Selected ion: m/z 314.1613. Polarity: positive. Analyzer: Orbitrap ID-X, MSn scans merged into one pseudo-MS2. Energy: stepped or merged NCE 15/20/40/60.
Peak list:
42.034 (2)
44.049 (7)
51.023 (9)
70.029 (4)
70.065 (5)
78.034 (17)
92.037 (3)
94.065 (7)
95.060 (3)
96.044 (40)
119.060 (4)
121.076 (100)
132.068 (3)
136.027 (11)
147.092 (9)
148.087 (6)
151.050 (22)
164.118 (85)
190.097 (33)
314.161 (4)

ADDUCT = [M+H]+
FORMULA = C16H19N5O2
SMILES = N1(c2ccccn2)CCN(C(=O)Nc2cccnc2OC)CC1
